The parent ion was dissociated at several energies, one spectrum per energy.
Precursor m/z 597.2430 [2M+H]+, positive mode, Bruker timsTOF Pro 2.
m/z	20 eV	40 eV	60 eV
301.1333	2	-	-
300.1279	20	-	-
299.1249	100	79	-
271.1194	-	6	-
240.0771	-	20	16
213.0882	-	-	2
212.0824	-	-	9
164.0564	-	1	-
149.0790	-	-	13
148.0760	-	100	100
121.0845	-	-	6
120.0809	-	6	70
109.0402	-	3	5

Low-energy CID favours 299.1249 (C14H15N6O2+), whereas high-energy CID favours 148.0760 (C9H10NO+).
Formula:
C14H14N6O2
Report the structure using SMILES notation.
CNC(=O)c1ccc(Cn2nnc3c(cnn3C)c2=O)cc1
Name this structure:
N-methyl-4-({7-methyl-4-oxo-3H,4H,7H-pyrazolo[3,4-d][1,2,3]triazin-3-yl}methyl)benzamide
